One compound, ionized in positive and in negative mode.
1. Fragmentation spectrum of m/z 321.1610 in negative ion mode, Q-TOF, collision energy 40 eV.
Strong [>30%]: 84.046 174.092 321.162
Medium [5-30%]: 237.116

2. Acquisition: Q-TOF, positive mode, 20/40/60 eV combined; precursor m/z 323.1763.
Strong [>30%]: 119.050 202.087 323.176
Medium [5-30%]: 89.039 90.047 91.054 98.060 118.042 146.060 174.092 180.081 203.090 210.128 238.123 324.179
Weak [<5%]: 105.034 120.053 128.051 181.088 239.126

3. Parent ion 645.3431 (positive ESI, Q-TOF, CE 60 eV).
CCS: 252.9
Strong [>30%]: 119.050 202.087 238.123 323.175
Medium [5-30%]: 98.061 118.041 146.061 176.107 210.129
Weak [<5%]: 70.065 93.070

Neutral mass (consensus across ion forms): 322.1683 from 321.1610 as [M-H]-, 322.1690 from 323.1763 as [M+H]+, 322.1679 from 645.3431 as [2M+H]+
{"formula": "C20H22N2O2", "fragments": "from the [M+H]+ precursor, 238.123 C16H16NO+; 202.087 C12H12NO2+; 119.050 C8H7O+; 118.042 C8H6O+; 90.047 C7H6+", "smiles": "CCc1cccc(NC(=O)c2ccc(CN3CCCC3=O)cc2)c1"}
